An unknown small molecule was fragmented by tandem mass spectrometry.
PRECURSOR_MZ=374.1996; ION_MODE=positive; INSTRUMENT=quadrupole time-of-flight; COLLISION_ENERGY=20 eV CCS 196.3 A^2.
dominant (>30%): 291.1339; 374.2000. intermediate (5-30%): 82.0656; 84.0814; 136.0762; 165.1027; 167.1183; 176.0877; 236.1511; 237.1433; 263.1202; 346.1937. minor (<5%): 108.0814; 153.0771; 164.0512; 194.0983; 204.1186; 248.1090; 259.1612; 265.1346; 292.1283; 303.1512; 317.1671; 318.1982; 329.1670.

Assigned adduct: [M+H]+. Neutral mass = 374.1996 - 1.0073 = 373.1923 Da.
10 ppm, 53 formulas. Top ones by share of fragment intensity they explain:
C21H28ClN3O +0.6 ppm, 64%
C20H28N3O2P +1.1 ppm, 65%
C10H26F2N9O2P +2.2 ppm, 67%
C19H24FN5O2 +2.5 ppm, 80%
Best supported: C19H24FN5O2, mass error +2.5 ppm, RDBE 10.
Fragment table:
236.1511 C11H18N5O+, loss of C8H7FO
176.0877 C11H11FN+, loss of C8H14N4O2
153.0771 C6H9N4O+, loss of C13H16FNO
84.0814 C5H10N+, loss of C14H15FN4O2; tetrahydropyridinium (piperidine type)
82.0656 C5H8N+, loss of C14H17FN4O2
Structural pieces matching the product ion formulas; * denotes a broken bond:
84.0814 *C1CCNCC1
82.0656 *C1CCNCC1
Matched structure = 2-(2-fluorophenyl)-4-[5-methyl-1-(piperidin-4-yl)-1H-1,2,3-triazole-4-carbonyl]morpholine, C19H24FN5O2, Cc1c(C(=O)N2CCOC(c3ccccc3F)C2)nnn1C1CCNCC1
